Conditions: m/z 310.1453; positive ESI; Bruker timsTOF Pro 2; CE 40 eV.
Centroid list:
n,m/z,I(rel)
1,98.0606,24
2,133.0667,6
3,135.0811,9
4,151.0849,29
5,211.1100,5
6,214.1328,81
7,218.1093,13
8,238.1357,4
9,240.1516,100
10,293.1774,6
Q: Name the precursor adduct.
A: [M+H]+
Q: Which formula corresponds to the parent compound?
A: C16H20FNO4
Q: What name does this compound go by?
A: ethyl 4-fluoro-3-methyl-2-(oxane-2-amido)benzoate
Q: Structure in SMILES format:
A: CCOC(=O)c1ccc(F)c(C)c1NC(=O)C1CCCCO1
